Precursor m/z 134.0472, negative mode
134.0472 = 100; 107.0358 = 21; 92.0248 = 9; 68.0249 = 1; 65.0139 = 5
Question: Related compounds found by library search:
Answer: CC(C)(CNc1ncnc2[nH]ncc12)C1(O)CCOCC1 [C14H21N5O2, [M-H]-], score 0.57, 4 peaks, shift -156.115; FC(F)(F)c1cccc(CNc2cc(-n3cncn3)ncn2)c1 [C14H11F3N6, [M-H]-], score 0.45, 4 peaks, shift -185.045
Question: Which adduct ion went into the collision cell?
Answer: [M-H]-
Question: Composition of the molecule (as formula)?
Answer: C5H5N5
Question: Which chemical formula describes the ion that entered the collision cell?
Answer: C5H4N5-
Question: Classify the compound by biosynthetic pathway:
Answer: Alkaloids / Pseudoalkaloids
Question: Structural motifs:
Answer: imidazole, pyrimidine
Question: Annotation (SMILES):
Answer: Nc1ncnc2nc[nH]c12
Question: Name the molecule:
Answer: adenine
Question: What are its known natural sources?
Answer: Homo sapiens, Escherichia coli, Caenorhabditis elegans and 4 more
Question: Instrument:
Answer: Orbitrap ID-X
Question: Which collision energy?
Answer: stepped or merged NCE 20/45/60
